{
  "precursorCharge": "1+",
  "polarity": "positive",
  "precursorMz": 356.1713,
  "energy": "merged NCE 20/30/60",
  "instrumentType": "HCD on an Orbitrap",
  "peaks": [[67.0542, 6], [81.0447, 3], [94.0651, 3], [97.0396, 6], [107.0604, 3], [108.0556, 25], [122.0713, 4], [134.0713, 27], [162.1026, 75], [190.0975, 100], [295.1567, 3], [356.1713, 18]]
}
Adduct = [M+H]+
Formula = C18H21N5O3
Smiles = COC(=O)Nc1ccc(NC(=O)C2CCCN(c3cnccn3)C2)cc1
